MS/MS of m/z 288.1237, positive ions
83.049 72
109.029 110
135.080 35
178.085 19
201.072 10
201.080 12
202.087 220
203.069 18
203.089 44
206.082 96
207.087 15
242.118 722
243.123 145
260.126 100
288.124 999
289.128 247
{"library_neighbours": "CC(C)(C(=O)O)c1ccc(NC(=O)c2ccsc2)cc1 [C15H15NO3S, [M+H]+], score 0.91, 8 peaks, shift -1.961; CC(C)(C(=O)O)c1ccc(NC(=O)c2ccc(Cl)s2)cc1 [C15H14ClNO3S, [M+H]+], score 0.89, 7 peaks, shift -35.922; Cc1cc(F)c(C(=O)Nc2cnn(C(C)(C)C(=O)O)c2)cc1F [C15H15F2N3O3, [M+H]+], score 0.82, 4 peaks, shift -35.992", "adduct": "[M+H]+", "candidate_formulas": "C16H17NO4 (+2.3 ppm), C7H22N5O3PS (-5.8 ppm), C7H16F3N7S (+8.4 ppm), C10H22ClNO6 (+10.0 ppm); 30 CHNOPSFCl formulas within 10 ppm", "formula": "C16H17NO4", "precursor_ion": "C16H18NO4+", "fragments": "242.118 C15H16NO2+, 206.082 C11H12NO3+, 202.087 C12H12NO2+, 135.080 C9H11O+, 109.029 C6H5O2+, 83.049 C5H7O+", "smiles": "c1(NC(=O)c2coc(C)c2)ccc(C(C)(C)C(=O)O)cc1", "instrument": "Bruker timsTOF Pro 2", "collision_energy": "20 eV", "ccs": "174.5"}
